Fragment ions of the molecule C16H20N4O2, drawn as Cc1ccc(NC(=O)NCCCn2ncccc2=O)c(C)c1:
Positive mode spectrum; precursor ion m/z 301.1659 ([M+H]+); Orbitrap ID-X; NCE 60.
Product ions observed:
weak: 81.044 120.080 41.038 106.065
medium: 107.073 127.050 105.069
strong: 137.071 109.039 122.096 97.039
